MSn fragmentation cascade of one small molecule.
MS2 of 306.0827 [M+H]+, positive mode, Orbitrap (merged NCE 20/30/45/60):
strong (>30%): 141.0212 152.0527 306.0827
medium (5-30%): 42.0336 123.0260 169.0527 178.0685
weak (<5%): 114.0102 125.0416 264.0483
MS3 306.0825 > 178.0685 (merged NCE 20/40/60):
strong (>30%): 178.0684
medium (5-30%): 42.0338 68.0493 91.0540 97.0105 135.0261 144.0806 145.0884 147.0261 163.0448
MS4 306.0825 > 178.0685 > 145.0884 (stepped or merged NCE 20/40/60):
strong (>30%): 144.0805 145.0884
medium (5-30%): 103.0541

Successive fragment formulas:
C15H17ClN3S+ -(C5H5ClN2)-> C10H12NS+ -(HS)-> C10H11N+
FORMULA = C15H16ClN3S
SMILES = C1Cc2sccc2CN1C1CN(c2ccncc2Cl)C1
